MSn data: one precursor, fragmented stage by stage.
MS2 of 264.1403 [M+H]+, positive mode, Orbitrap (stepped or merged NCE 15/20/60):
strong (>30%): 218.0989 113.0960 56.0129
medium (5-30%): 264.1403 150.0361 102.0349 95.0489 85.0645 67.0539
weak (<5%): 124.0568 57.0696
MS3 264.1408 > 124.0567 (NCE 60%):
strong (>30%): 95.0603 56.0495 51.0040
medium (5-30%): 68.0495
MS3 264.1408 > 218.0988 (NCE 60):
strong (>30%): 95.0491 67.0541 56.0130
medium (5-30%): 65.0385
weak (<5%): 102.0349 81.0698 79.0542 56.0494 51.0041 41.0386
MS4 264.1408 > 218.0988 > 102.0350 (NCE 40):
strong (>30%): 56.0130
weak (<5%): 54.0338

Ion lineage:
C12H20F2NO3+ -(C8H12O2)-> C4H8F2NO+
C12H20F2NO3+ -(C2H6O)-> C10H14F2NO2+ -(C6H9FO)-> C4H5FNO+
Based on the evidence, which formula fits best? C12H19F2NO3. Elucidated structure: CCOC1(C(=O)N2CC(OC(F)F)C2)CCCC1.
